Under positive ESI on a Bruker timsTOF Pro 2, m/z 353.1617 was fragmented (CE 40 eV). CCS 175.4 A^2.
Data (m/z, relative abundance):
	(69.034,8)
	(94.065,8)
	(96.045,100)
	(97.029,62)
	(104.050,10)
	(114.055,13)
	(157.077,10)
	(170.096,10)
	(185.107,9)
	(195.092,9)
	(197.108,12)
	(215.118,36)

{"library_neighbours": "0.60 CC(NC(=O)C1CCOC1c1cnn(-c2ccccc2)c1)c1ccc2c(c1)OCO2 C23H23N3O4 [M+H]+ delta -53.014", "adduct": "[M+H]+", "candidate_formulas": "C19H20N4O3 (+2.5 ppm), C11H25ClN8OS (-4.6 ppm), C19H23ClF2N2 (+7.5 ppm), C17H30Cl2O3 (-7.9 ppm); 55 CHNOPSFCl formulas within 10 ppm", "formula": "C19H20N4O3", "smiles": "Cc1ocnc1CNC(=O)C1CCOC1c1cnn(-c2ccccc2)c1"}
